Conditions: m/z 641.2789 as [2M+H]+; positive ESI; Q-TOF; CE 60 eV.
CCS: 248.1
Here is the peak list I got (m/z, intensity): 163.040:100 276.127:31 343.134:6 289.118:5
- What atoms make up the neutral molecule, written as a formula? C16H20N2O5
- SMILES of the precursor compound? COCC1(C(N)=O)CCCN1C(=O)c1ccc2c(c1)OCCO2
